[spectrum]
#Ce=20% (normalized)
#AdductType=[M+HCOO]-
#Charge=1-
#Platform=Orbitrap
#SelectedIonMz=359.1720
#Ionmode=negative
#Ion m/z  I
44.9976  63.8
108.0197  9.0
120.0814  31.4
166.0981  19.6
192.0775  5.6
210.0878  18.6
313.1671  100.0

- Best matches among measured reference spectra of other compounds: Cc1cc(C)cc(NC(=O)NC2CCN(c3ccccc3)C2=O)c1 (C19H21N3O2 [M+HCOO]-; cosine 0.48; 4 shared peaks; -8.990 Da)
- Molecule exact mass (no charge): 314.1743
- Molecular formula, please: C17H22N4O2
- Assign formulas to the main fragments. 313.1671 C17H21N4O2-, 166.0981 C8H12N3O-, 120.0814 C8H10N-
- Neutral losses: CH2O2 (formic acid from the adduct) to 313.1671
- What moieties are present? urea, benzene ring, pyrazole
- Structural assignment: Cc1ccc(NC(=O)Nc2cnn(C3CCOCC3)c2)cc1C
